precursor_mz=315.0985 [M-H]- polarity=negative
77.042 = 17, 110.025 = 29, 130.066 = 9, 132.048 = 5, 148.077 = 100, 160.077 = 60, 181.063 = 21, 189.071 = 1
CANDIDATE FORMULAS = C16H16N2O5 (-0.5 ppm), C19H21ClS (+1.7 ppm), C7H15F3N8OS (+5.1 ppm), C11H17ClF4N4 (-6.4 ppm), C10H14F2N8S (+8.7 ppm); 61 CHNOPSFCl formulas within 10 ppm
FORMULA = C16H16N2O5
FRAGMENTS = 181.063 C8H9N2O3-, 160.077 C10H10NO-, 148.077 C9H10NO-, 130.066 C9H8N-, 110.025 C5H4NO2-
SMILES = C(CNC(=O)c1ccco1)C(=O)NCc1ccc(C(=O)O)cc1
INSTRUMENT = Bruker timsTOF Pro 2
COLLISION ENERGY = 40 eV
CCS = 172.3
